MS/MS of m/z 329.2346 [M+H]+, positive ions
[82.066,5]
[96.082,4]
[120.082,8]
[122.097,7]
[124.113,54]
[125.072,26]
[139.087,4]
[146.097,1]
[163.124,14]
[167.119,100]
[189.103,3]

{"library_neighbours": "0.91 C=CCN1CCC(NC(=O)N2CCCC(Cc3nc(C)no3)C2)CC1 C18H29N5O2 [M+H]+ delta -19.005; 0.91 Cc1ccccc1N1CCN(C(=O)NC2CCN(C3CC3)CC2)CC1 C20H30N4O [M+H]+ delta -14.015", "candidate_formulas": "C11H30ClFN8 (+2.2 ppm), C19H28N4O (+3.1 ppm), C16H32N4OS (-7.2 ppm); 13 CHNOPSFCl formulas within 10 ppm", "formula": "C19H28N4O", "smiles": "C=CCN1CCC(NC(=O)N2CCN(c3ccccc3)CC2)CC1", "instrument": "Bruker timsTOF Pro 2", "collision_energy": "40 eV", "ccs": "187.7"}
